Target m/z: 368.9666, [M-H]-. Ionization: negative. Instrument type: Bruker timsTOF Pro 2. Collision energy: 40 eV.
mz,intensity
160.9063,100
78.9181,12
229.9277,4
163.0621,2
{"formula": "C12H11BrN4O3S", "smiles": "Cc1nnc2n1CC(C(=O)O)N(C(=O)c1sccc1Br)C2"}
